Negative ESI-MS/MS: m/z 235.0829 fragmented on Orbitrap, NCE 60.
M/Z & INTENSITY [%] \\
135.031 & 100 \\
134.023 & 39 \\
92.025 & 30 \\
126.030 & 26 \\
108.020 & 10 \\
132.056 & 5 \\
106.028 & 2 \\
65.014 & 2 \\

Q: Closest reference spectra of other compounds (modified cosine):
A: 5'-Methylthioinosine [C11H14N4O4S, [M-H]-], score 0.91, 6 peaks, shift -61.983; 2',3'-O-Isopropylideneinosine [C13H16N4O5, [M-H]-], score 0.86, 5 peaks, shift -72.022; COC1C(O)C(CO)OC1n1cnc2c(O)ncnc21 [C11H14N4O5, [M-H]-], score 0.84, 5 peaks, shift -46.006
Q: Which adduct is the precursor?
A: [M-H]-
Q: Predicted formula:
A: C10H12N4O3
Q: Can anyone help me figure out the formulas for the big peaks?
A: 135.031 C5H3N4O-, 134.023 C5H2N4O-
Q: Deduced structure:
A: O=c1nc[nH]c2c1ncn2C1CCC(CO)O1
Q: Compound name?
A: didanosine
